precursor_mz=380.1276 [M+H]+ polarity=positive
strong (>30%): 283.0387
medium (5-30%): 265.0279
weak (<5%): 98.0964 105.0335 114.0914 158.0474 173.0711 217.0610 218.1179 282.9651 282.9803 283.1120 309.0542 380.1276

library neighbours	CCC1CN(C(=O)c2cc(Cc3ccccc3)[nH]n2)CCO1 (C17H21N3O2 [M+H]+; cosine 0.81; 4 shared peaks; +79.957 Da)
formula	C17H21N3O5S
fragments	265.0279 C11H9N2O4S+; 218.1179 C13H16NO2+
smiles	Cc1cc(NS(=O)(=O)c2cccc(C(=O)N3CCOCC(C)C3)c2)no1
instrument	Orbitrap ID-X
collision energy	30% (normalized)
